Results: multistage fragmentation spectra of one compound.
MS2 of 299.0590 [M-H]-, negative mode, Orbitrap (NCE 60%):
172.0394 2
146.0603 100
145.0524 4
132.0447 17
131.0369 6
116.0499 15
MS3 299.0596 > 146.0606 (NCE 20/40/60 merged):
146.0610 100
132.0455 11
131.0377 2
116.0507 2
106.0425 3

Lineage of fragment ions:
C16H12ClN2O2- -(C7H4ClNO)-> C9H8NO-
1. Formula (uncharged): C16H13ClN2O2
2. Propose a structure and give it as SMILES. Cc1cccc2c(CC(=O)Nc3ccc(Cl)cc3)noc12
